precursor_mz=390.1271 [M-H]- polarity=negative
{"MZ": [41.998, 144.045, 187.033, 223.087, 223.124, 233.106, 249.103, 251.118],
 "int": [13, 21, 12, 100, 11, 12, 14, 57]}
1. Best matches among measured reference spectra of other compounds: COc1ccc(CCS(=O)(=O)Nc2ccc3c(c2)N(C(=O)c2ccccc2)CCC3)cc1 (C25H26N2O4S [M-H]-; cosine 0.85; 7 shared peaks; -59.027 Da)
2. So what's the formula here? C22H21N3O2S
3. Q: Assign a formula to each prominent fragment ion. 251.118 C16H15N2O-; 249.103 C16H13N2O-; 223.087 C14H11N2O-; 144.045 C9H6NO-; 41.998 CNO-
4. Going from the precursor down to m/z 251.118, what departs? C6H5NOS
5. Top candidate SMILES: O=C(NCc1cccs1)Nc1ccc2c(c1)N(C(=O)c1ccccc1)CCC2
6. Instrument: Orbitrap ID-X
7. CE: 60% (normalized)
